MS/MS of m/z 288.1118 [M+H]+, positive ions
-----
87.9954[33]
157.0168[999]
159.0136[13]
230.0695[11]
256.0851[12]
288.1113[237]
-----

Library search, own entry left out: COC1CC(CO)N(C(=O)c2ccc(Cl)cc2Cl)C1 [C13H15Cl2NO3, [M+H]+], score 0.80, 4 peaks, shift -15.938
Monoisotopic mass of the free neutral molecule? 287.1037
Composition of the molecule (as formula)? C12H18ClN3O3
Can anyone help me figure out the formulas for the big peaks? 157.0168 C6H6ClN2O+
What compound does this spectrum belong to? 4-chloro-3-[(3R,4S)-3,4-dimethoxypyrrolidine-1-carbonyl]-1,5-dimethyl-1H-pyrazole
Enter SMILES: C(=O)(c1nn(C)c(C)c1Cl)N1CC(OC)C(OC)C1
Instrument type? Bruker timsTOF Pro 2
Which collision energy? stepped 20/40/60 eV
Collision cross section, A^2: 162.4
